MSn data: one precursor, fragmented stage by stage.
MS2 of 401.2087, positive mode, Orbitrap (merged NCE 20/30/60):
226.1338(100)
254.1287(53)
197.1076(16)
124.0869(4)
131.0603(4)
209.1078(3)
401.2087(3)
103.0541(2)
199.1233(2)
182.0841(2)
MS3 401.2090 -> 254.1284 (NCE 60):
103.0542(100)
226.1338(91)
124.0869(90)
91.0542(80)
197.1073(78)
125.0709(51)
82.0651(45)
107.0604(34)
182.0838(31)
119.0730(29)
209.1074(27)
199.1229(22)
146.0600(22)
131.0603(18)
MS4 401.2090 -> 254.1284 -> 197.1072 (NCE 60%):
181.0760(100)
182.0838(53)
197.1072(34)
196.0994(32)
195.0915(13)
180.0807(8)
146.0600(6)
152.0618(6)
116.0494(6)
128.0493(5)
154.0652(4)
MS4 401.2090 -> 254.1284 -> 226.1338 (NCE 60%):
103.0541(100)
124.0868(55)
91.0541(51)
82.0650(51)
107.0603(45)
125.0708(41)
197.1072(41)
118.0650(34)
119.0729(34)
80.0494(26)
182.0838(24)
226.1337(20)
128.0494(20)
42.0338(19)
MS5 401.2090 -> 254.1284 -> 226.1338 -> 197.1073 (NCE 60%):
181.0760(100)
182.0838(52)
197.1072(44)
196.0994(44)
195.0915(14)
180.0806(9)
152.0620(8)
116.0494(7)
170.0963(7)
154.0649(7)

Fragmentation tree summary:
C23H25N6O+ -(C8H9N3)-> C15H16N3O+ -(C2H3NO)-> C13H13N2+
C23H25N6O+ -(C8H9N3)-> C15H16N3O+ -(CO)-> C14H16N3+ -(CH3N)-> C13H13N2+
How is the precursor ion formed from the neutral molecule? [M+H]+
Identify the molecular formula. C23H24N6O
Candidate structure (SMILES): Cc1cc(C)nc(NC(Cc2ccccc2)C(=O)NCc2nc3ccccc3[nH]2)n1
